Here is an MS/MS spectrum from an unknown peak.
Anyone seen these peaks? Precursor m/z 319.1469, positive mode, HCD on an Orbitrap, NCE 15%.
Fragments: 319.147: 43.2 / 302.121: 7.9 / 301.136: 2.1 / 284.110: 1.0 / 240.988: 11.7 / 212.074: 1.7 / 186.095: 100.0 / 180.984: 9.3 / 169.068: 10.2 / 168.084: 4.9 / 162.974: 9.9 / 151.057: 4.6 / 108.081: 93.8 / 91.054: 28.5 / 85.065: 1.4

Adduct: [M+H]+
Formula: C17H22N2O2S
Smiles: O=C(NCCC(CCO)c1cccs1)NCc1ccccc1
